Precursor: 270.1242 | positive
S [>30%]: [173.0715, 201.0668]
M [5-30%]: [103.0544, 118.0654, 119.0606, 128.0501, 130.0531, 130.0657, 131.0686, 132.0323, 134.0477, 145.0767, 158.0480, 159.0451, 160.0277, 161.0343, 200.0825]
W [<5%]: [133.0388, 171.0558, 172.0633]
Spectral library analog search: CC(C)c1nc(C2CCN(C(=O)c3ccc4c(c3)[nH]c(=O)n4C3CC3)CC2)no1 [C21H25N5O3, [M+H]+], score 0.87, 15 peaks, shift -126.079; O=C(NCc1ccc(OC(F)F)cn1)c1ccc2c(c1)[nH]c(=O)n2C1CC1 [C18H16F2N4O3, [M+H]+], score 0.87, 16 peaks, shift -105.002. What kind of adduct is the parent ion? [M+H]+. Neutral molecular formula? C15H15N3O2. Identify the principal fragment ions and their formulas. 201.0668 C11H9N2O2+; 173.0715 C10H9N2O+; 158.0480 C9H6N2O+; 145.0767 C9H9N2+; 130.0531 C8H6N2+. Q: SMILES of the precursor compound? CC#CCNC(=O)c1ccc2[nH]c(=O)n(C3CC3)c2c1. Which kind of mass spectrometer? Bruker timsTOF Pro 2. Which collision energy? 40 eV. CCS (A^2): 167.3.
